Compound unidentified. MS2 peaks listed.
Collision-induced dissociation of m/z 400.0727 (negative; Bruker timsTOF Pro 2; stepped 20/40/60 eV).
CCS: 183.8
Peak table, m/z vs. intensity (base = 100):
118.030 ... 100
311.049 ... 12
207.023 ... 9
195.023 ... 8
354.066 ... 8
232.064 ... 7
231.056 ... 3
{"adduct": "[M+HCOO]-", "neutral_mass": "355.0739", "formula": "C16H13N5O3S", "groups": "nitrile, benzene ring", "smiles": "CS(=O)(=O)c1ccc(-n2nnnc2COc2cccc(C#N)c2)cc1"}
